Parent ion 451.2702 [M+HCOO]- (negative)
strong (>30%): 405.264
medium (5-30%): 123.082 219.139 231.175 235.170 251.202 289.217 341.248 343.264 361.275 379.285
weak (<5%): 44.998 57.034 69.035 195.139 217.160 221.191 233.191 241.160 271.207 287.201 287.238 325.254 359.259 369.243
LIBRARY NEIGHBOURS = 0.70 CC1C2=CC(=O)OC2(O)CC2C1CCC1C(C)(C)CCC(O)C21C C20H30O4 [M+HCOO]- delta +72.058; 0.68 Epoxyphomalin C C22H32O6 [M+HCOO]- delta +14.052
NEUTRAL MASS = 406.2719
CANDIDATE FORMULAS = C24H38O5 (+0.2 ppm), C18H31FN10 (+0.7 ppm), C17H38N6O3S (-1.5 ppm), C25H39FOS (+3.5 ppm); 17 CHNOPSFCl formulas within 5 ppm
FORMULA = C24H38O5
PRECURSOR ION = C25H39O7-
FRAGMENTS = 405.264 C24H37O5-, 361.275 C23H37O3-, 343.264 C23H35O2-, 289.217 C19H29O2-, 235.170 C15H23O2-, 231.175 C16H23O-, 219.139 C14H19O2-, 123.082 C8H11O-
CLASS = Lipids and lipid-like molecules / Steroids and steroid derivatives
NAME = 3alpha,12alpha-Dihydroxy-7-ketocholanic acid
SMILES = CC(CCC(=O)O)C1CCC2C3C(=O)CC4CC(O)CCC4(C)C3CC(O)C12C
INSTRUMENT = Orbitrap ID-X
COLLISION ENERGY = NCE 60%
